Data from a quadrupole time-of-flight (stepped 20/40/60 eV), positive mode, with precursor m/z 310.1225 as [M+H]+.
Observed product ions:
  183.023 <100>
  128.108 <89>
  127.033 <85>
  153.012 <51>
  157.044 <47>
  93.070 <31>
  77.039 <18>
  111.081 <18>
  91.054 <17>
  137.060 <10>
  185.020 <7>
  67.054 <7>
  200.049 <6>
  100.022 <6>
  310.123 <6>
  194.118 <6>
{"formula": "C14H19N3O3S", "fragments": "183.023 C7H7N2O2S+, 128.108 C7H14NO+, 127.033 C5H7N2S+", "groups": "alcohol, urea, thiazole", "smiles": "O=C(Nc1nc2c(s1)COCC2)NC1CC(CO)C2CC12", "name": "3-[(1S,2S,4R,5R)-4-(hydroxymethyl)bicyclo[3.1.0]hexan-2-yl]-1-{4H,6H,7H-pyrano[4,3-d][1,3]thiazol-2-yl}urea"}
